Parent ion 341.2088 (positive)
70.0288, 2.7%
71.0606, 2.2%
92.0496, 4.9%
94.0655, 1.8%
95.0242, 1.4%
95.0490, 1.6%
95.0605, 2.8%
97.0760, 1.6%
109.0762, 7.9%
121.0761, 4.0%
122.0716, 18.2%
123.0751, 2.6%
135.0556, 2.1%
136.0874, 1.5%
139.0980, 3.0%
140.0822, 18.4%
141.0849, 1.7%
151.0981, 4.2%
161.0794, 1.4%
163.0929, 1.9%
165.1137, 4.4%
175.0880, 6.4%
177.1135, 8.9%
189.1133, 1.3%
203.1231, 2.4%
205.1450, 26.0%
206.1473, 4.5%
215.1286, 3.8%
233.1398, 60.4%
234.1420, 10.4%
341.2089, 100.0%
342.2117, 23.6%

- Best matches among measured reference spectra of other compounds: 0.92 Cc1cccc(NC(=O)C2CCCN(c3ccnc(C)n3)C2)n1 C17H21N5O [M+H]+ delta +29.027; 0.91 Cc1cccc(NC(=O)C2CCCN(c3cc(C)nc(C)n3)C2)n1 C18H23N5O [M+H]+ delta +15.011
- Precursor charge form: [M+H]+
- what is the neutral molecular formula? C18H24N6O
- What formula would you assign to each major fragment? 233.1398 C12H17N4O+, 205.1450 C11H17N4+, 122.0716 C6H8N3+
- Exam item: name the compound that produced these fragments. 1-[2-(dimethylamino)pyrimidin-4-yl]-N-(5-methylpyridin-2-yl)piperidine-3-carboxamide
- What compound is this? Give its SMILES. Cc1ccc(NC(=O)C2CCCN(c3ccnc(N(C)C)n3)C2)nc1
- Instrument: Bruker timsTOF Pro 2
- CE: 20/40/60 eV combined
- CCS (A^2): 180.1
